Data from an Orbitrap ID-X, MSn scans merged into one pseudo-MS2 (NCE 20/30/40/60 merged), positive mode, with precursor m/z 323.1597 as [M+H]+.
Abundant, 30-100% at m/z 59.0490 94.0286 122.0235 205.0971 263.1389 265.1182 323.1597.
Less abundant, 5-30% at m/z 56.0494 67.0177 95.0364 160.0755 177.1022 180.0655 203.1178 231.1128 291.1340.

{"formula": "C16H22N2O5", "smiles": "COCCOc1cc(C(=O)NC2(C(=O)OC)CCCC2)ccn1"}
